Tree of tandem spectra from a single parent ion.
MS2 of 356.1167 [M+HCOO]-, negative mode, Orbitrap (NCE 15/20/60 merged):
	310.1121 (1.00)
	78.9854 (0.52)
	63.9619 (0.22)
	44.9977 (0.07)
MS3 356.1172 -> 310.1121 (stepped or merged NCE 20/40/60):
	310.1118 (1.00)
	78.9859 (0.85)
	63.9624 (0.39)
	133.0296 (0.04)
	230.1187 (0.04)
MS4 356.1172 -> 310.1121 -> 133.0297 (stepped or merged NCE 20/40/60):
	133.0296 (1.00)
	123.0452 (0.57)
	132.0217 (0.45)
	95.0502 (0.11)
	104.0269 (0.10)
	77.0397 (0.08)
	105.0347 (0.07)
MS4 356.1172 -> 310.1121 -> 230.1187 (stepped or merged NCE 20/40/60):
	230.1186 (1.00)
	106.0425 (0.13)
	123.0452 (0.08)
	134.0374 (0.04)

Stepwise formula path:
C16H22NO6S- -(CH2O2)-> C15H20NO4S- -(C7H15NO2S)-> C8H5O2-
C16H22NO6S- -(CH2O2)-> C15H20NO4S- -(CH4O2S)-> C14H16NO2-
Formula: C15H21NO4S
Smiles: CS(=O)(=O)C1CCCN(C(=O)Cc2ccc(O)cc2)CC1
